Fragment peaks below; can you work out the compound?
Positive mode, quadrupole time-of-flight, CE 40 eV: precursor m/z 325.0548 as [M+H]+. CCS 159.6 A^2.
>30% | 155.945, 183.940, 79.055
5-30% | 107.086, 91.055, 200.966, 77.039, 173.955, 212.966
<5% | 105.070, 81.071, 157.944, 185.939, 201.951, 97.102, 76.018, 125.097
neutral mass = 324.0473
precursor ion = C14H18BrN2O2+
fragments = 183.940 C6H3BrNO+, 155.945 C5H3BrN+, 79.055 C6H7+
formula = C14H17BrN2O2
rdbe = 7
groups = amide, alcohol, pyridine, pyrrolidine, aryl bromide
smiles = O=C(c1ncccc1Br)N1CCC(O)C12CCCC2
